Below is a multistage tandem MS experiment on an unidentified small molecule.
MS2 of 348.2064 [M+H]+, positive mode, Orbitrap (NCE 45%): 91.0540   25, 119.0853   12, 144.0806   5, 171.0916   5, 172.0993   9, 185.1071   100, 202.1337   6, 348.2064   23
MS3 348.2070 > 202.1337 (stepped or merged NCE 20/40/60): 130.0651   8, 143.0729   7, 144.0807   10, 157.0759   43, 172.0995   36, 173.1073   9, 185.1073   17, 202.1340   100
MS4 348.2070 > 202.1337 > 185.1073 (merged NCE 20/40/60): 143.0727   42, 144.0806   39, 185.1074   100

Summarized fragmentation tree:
C22H26N3O+ -(C10H10O)-> C12H16N3+ -(H3N)-> C12H13N2+
formula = C22H25N3O
name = N-{2-[4-(1-methyl-1H-pyrazol-5-yl)phenyl]ethyl}-2-phenylbutanamide
smiles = c1cc(-c2ccnn2C)ccc1CCNC(=O)C(CC)c1ccccc1
